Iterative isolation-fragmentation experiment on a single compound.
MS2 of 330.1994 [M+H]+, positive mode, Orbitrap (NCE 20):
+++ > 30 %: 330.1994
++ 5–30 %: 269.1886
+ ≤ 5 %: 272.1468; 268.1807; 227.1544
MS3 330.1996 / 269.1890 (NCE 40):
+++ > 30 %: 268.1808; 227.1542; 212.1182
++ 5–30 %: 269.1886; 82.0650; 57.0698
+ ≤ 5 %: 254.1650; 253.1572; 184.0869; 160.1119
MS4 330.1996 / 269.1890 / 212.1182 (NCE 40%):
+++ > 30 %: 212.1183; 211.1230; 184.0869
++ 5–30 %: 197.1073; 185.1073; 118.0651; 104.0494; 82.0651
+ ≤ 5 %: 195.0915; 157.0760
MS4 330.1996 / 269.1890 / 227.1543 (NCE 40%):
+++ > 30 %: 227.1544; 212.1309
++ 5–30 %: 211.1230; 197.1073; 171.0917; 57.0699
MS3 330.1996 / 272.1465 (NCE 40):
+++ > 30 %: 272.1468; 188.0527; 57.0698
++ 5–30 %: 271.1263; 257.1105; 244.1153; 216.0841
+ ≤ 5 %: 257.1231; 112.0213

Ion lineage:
C19H28N3S+, minus C2H5S gives C17H23N3+, minus C4H9 gives C13H14N3+
C19H28N3S+, minus C2H5S gives C17H23N3+, minus C2H4N gives C15H19N2+
C19H28N3S+, minus C2H6N2 gives C17H22NS+
formula: C19H27N3S
smiles: CCSC1=NC2(CCNCC2)N=C1c1ccc(C(C)(C)C)cc1
